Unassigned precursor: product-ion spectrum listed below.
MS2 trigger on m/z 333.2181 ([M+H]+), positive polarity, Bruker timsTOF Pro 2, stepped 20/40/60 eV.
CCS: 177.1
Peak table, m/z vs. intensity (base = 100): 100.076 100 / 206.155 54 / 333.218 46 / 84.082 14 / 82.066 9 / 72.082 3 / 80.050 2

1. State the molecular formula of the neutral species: C19H28N2O3
2. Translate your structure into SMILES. Cc1ccc(C)c(OC2CCN(C(=O)C3NCCOC3C)CC2)c1
3. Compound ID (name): (2R,3S)-3-[4-(2,5-dimethylphenoxy)piperidine-1-carbonyl]-2-methylmorpholine
